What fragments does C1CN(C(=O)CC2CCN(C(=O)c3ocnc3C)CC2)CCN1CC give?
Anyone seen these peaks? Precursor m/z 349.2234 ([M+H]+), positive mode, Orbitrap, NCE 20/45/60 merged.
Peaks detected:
72.0805 25 C4H10N+
82.0284 17 C4H4NO+
83.0488 10 C5H7O+
110.0234 52 C5H4NO2+
115.1227 100 C6H15N2+
191.0815 27 C10H11N2O2+
266.1866 9 C14H24N3O2+
349.2232 77 C18H29N4O3+
